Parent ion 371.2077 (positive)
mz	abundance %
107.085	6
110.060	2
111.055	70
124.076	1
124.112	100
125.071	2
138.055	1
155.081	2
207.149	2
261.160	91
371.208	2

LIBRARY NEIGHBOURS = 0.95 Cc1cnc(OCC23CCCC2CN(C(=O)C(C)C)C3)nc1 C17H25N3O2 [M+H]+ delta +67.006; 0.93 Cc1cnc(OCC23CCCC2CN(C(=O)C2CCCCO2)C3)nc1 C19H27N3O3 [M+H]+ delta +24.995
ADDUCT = [M+H]+
CANDIDATE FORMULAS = C20H26N4O3 (-0.2 ppm), C11H28FN8O3P (-0.5 ppm), C10H24F2N10O3 (+0.9 ppm), C20H29ClF2N2 (+4.6 ppm); 27 CHNOPSFCl formulas within 5 ppm
FORMULA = C20H26N4O3
SMILES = Cc1cnc(OCC23CCCC2CN(C(=O)Cc2c(C)noc2C)C3)nc1
INSTRUMENT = Orbitrap ID-X
COLLISION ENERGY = 30% (normalized)
